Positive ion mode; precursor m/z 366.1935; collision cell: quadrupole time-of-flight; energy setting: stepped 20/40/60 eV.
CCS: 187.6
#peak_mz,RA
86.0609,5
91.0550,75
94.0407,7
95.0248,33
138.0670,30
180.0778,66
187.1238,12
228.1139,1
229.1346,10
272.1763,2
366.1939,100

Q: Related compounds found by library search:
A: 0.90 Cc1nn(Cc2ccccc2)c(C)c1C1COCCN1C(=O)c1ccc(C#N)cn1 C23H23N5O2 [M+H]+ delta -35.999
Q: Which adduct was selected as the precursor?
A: [M+H]+
Q: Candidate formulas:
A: C17H32FNO2S2 (+1.0 ppm), C20H23N5O2 (+2.9 ppm), C19H27NO6 (+6.5 ppm); 39 CHNOPSFCl formulas within 10 ppm
Q: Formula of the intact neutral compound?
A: C20H23N5O2
Q: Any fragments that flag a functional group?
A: 91.0550 = benzyl/tropylium
Q: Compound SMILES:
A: Cc1nn(Cc2ccccc2)c(C)c1C1COCCN1C(=O)c1cc[nH]n1
